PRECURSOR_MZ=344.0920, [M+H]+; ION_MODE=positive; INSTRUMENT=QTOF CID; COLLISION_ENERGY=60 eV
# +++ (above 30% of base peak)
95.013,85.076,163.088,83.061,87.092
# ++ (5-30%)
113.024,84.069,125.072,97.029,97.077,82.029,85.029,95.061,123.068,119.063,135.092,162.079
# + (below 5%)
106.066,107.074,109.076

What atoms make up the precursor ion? C13H18N3O6S+
Dominant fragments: 163.088 C9H11N2O+; 95.013 C5H3O2+; 87.092 C4H11N2+; 85.076 C4H9N2+; 83.061 C4H7N2+
If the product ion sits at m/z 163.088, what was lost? C4H7NO5S
What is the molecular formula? C13H17N3O6S
Structural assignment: C(=O)(O)C1(C(=O)N2CCN(S(=O)(=O)Cc3ccon3)CC2)CC1
